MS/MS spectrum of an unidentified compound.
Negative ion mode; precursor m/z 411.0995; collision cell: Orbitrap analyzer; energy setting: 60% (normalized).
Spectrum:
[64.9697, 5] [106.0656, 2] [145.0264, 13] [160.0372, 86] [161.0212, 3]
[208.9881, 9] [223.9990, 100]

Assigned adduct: [M-H]-. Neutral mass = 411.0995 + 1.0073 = 412.1068 Da.
Elemental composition C19H19F3N2O3S (-0.2 ppm, RDBE 10), picked from 119 formulas within 5 ppm.
Subformula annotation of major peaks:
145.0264 C7H4F3-, loss of C12H14N2O3S
64.9697 HO2S-, loss of C19H17F3N2O
Q: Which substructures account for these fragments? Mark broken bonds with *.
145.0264 *c1cccc(C(F)(F)F)c1
Pretty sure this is Cc1ccc(N2CC(CNS(=O)(=O)c3cccc(C(F)(F)F)c3)CC2=O)cc1 - formula checks out as C19H19F3N2O3S.
